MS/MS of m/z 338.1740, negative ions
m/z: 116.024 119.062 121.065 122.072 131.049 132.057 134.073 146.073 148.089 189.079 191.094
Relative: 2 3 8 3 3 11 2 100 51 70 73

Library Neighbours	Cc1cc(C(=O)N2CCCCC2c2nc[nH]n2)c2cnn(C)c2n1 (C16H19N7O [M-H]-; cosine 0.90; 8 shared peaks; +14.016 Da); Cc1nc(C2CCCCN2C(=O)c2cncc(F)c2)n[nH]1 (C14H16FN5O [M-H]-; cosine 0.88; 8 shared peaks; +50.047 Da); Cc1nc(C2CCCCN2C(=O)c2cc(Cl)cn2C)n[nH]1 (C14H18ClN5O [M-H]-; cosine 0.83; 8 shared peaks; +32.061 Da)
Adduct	[M-H]-
Formula	C17H21N7O
Groups	amide; pyridine; piperidine; pyrazole
Smiles	Cc1cc(C(=O)N2CCCCC2c2n[nH]c(C)n2)c2cnn(C)c2n1
Instrument	Bruker timsTOF Pro 2
Collision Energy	40 eV
Ccs	186.0
